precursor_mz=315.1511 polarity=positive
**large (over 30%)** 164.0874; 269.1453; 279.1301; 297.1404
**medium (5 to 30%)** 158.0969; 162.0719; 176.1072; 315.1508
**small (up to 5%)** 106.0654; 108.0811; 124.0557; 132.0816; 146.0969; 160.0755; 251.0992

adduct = [M+H]+
formula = C18H19FN2O2
neutral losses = H2O (water) to 297.1404
smiles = O=C1C(Nc2cccc(CO)c2)CCCN1c1cccc(F)c1
instrument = Bruker timsTOF Pro 2
collision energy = 20 eV
ccs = 178.1
